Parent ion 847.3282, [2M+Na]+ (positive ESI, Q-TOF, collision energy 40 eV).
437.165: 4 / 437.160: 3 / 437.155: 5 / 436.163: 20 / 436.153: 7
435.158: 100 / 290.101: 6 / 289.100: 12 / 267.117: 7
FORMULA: C20H24N6O2S
SMILES: CCN(CC)S(=O)(=O)c1ccc2c(c1)CCN2Cc1nnnn1-c1ccccc1
